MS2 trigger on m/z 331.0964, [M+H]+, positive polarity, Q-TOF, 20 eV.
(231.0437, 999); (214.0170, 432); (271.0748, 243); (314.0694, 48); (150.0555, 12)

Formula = C13H18N2O6S
Neutral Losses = C2H4O2 (acetic acid) to 271.0748
Rdbe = 6
Smiles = c1c(S(=O)(=O)NC(C)(C)CC(=O)O)ccc(OC)c1C(N)=O
